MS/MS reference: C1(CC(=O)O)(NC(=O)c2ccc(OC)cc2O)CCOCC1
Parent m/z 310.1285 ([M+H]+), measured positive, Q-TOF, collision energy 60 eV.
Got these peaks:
High (over 30%) at m/z 95.0497 [C6H7O+]; 108.0211 [C6H4O2+]; 151.0394 [C8H7O3+].
Mid (5 to 30%) at m/z 80.0263 [C5H4O+]; 123.0447 [C7H7O2+].
Low (up to 5%) at m/z 65.0394 [C5H5+]; 77.0392 [C6H5+]; 93.0342 [C6H5O+].
Collision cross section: 169.4
